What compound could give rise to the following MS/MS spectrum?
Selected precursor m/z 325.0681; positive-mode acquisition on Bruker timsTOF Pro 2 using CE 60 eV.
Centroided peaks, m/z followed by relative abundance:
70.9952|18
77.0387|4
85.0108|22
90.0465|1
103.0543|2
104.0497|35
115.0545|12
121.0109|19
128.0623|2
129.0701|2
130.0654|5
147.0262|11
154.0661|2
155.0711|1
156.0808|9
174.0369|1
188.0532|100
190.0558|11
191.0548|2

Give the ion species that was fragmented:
[M+H]+
Predicted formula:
C14H16N2O3S2
Can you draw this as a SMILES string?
CNC(=O)CS(=O)(=O)Cc1sc(-c2ccccc2)nc1C
Identify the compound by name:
N-methyl-2-[(4-methyl-2-phenyl-1,3-thiazol-5-yl)methanesulfonyl]acetamide
